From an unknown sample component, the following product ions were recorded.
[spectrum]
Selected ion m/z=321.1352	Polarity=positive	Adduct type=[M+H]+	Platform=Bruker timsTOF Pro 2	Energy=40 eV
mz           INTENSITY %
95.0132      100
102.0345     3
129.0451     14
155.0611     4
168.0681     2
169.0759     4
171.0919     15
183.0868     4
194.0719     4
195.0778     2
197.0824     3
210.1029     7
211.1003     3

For [M+H]+ the neutral molecule weighs 321.1352 - 1.0073 = 320.1279.
Elemental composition C18H16N4O2 (+1.9 ppm, RDBE 13), picked from 51 formulas within 10 ppm.
Formulas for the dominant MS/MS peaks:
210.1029 C13H12N3+, loss of C5H5NO2
194.0719 C12H8N3+, loss of C6H9NO2
95.0132 C5H3O2+, loss of C13H14N4
Explained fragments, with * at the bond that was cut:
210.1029 *c1cnn(-c2cccc(C#N)c2)c1CCC
194.0719 *CCc1c(*)cnn1-c1cccc(C#N)c1
95.0132 *C(=O)c1ccco1
The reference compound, n1(-c2cccc(C#N)c2)ncc(NC(=O)c2ccco2)c1CCC, has the formula C18H16N4O2.
